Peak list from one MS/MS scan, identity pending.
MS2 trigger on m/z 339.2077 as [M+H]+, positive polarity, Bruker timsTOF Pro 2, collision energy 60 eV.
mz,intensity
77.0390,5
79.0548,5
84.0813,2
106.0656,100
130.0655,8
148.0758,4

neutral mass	338.1994
precursor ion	C21H27N2O2+
fragments	148.0758 C9H10NO+, 130.0655 C9H8N+, 106.0656 C7H8N+, 79.0548 C6H7+, 77.0390 C6H5+
diagnostic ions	77.0390 = phenyl
formula	C21H26N2O2
rdbe	10
groups	amide; tertiary amine; benzene ring; piperidine
smiles	CC(=O)Nc1ccccc1CN1CCC(Oc2ccc(C)cc2)CC1
